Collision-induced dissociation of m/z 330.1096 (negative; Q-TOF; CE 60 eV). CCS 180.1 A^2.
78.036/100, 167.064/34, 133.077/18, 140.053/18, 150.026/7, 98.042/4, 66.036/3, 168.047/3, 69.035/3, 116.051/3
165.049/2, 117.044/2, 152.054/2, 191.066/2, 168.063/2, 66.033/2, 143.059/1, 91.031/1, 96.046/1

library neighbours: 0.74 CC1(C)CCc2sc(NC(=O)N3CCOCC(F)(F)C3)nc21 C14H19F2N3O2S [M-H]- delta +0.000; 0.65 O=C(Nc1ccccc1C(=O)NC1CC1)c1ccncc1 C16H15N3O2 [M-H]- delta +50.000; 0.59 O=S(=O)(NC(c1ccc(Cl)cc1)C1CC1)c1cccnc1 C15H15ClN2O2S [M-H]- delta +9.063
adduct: [M-H]-
candidate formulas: C14H19F2N3O2S (+0.8 ppm), C13H18FN3O6 (-3.3 ppm), C12H27ClNO3PS (+9.4 ppm); 57 CHNOPSFCl formulas within 10 ppm
formula: C14H19F2N3O2S
fragments: 167.064 C8H11N2S-; 150.026 C7H6N2S-
groups: urea; thiazole
smiles: CC1CCc2nc(NC(=O)N3CCOCC(F)(F)C3)sc2C1
name: 6,6-difluoro-N-(6-methyl-4,5,6,7-tetrahydro-1,3-benzothiazol-2-yl)-1,4-oxazepane-4-carboxamide
